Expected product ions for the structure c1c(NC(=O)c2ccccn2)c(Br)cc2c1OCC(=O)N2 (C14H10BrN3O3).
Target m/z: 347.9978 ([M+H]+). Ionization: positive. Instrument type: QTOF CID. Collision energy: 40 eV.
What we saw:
mz[78.035] = 999 "C5H4N+"
mz[79.043] = 138 "C5H5N+"
mz[96.045] = 33
mz[106.030] = 174 "C6H4NO+"
mz[108.045] = 25 "C6H6NO+"
mz[165.039] = 47
mz[212.082] = 22 "C12H10N3O+"
mz[222.069] = 23 "C13H8N3O+"
mz[240.078] = 33 "C13H10N3O2+"
mz[269.081] = 105 "C14H11N3O3+"
mz[329.989] = 178 "C14H9BrN3O2+"
CCS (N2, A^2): 173.0
